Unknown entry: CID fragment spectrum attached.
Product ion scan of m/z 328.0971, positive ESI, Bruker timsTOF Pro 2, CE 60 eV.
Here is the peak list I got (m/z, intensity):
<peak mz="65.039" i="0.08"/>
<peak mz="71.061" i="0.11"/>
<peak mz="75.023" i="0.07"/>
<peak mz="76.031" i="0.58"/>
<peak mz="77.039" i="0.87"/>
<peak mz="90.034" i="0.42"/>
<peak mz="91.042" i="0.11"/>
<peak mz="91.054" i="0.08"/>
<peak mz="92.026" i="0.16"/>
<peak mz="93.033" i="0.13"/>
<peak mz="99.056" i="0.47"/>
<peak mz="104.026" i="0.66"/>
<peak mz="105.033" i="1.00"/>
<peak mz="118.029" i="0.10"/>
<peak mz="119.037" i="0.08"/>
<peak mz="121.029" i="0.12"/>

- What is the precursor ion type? [M+H]+
- What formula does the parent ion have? C13H18N3O5S+
- Marker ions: 105.033 = benzoyl, 77.039 = phenyl
- Anyone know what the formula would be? C13H17N3O5S
- What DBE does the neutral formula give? 7
- Structure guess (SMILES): CCONC(=O)c1cccc(S(=O)(=O)N2CCNC(=O)C2)c1
